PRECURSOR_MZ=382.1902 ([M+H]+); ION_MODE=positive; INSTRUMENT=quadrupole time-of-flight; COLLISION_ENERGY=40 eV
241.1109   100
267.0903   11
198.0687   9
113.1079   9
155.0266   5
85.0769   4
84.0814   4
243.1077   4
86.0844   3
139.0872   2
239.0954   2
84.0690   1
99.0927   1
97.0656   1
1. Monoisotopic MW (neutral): 381.1819
2. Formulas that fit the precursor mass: C14H25F2N5O5 (+1.4 ppm), C19H28ClN3O3 (+2.6 ppm), C17H30ClF2N3S (+3.2 ppm), C17H24FN5O4 (+4.4 ppm), C11H27ClF3N7O2 (-9.9 ppm); 63 CHNOPSFCl formulas within 10 ppm
3. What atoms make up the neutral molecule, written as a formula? C19H28ClN3O3
4. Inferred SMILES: O=C(NCC1CCCOC1)N1CCN(CCOc2ccccc2Cl)CC1
5. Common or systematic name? 4-[2-(2-chlorophenoxy)ethyl]-N-[(oxan-3-yl)methyl]piperazine-1-carboxamide
